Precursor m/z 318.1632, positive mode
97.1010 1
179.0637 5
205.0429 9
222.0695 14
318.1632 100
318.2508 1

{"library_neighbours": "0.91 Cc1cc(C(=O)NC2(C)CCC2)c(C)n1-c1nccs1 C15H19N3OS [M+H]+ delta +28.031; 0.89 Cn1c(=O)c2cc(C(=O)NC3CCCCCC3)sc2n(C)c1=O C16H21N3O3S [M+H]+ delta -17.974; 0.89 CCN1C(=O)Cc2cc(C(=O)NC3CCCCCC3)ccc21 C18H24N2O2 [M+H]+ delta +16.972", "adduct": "[M+H]+", "neutral_mass": "317.1562", "formula": "C17H23N3OS", "fragments": "222.0695 C10H12N3OS+, 205.0429 C10H9N2OS+, 179.0637 C9H11N2S+", "smiles": "c1ccn(-c2nc(CC)c(C(=O)NC3CCC(C)CC3)s2)c1", "name": "4-ETHYL-N-(4-METHYLCYCLOHEXYL)-2-(1H-PYRROL-1-YL)-1,3-THIAZOLE-5-CARBOXAMIDE", "instrument": "Orbitrap ID-X", "collision_energy": "NCE 20"}
